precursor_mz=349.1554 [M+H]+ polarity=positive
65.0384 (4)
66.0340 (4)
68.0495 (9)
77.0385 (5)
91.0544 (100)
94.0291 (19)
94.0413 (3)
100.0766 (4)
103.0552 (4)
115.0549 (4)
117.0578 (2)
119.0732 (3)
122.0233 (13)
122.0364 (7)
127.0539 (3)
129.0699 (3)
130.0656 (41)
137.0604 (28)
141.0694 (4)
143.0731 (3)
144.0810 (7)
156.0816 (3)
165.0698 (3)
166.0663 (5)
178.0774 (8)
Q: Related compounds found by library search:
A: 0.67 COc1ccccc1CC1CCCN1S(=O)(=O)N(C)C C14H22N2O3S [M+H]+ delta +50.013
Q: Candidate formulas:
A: C21H20N2O3 (+2.1 ppm), C15H28ClF3OS (-5.8 ppm), C11H21ClF4N6 (+8.3 ppm); 69 CHNOPSFCl formulas within 10 ppm
Q: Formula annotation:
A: C21H20N2O3
Q: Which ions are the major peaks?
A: 178.0774 C14H10+, 130.0656 C9H8N+, 122.0233 C6H4NO2+, 94.0291 C5H4NO+, 91.0544 C7H7+, 77.0385 C6H5+, 68.0495 C4H6N+, 66.0340 C4H4N+
Q: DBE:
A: 13
Q: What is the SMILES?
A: O=C(NCc1cccc(COCc2ccccc2)c1)c1cc[nH]c(=O)c1
Q: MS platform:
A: Bruker timsTOF Pro 2
Q: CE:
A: 60 eV
Q: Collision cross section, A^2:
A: 176.6
